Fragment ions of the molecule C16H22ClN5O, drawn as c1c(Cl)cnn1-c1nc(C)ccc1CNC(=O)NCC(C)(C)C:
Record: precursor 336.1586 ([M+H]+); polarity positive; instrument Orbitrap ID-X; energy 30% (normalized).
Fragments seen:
|m/z (Th)|RA|
|-----|-----|
|88.1117|0.10|
|109.0757|0.07|
|171.1127|0.03|
|191.0114|0.05|
|206.0481|1.00|
|249.0542|0.06|
